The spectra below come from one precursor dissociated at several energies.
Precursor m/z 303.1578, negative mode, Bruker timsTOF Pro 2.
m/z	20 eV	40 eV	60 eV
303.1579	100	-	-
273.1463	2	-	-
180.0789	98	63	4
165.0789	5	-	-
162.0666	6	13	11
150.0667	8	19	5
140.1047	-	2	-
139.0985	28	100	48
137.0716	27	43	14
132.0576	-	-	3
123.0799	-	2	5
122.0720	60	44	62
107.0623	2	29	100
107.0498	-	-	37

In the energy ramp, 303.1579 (C14H19N6O2-) starts as the base peak and 107.0623 (C6H7N2-) ends as it.
{"adduct": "[M-H]-", "fragments": "180.0789 C8H10N3O2-, 162.0666 C8H8N3O-, 150.0667 C7H8N3O-, 139.0985 C6H11N4-, 137.0716 C7H9N2O-, 122.0720 C6H8N3-, 107.0623 C6H7N2-", "formula": "C14H20N6O2", "smiles": "CCc1nc(C(C)NC(=O)c2c[nH]nc2C2CCOC2)n[nH]1"}
